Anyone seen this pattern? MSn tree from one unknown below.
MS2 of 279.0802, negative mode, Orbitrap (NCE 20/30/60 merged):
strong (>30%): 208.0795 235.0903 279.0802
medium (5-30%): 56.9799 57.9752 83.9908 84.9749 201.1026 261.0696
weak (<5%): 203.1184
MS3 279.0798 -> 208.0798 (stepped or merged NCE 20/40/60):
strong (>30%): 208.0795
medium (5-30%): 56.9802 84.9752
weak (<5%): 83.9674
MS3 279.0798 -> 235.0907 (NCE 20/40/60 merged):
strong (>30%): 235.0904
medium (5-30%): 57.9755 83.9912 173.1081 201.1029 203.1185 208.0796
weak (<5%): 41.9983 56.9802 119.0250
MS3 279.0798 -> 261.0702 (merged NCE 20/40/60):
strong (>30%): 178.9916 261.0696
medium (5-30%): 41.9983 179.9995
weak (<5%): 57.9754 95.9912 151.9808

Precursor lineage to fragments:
C13H15N2O3S- -(C2HNO2)-> C11H14NOS-
C13H15N2O3S- -(CO2)-> C12H15N2OS-
C13H15N2O3S- -(H2O)-> C13H13N2O2S-
Precursor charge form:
[M-H]-
Molecular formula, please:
C13H16N2O3S
SMILES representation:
O=C(O)C1CC2CCCCC2N1C(=O)c1cscn1
